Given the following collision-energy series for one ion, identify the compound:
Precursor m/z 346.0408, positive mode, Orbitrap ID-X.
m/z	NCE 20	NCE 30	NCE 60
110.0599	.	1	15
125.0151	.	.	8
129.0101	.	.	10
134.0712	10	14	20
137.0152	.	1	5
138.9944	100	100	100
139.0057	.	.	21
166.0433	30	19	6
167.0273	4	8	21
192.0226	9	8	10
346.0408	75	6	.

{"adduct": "[M+H]+", "fragments": "192.0226 C8H6N3OS+; 166.0433 C7H8N3S+; 138.9944 C7H4ClO+; 134.0712 C7H8N3+", "formula": "C16H12ClN3O2S", "smiles": "Cc1ccn2c(=O)nc(SCC(=O)c3ccc(Cl)cc3)nc2c1"}
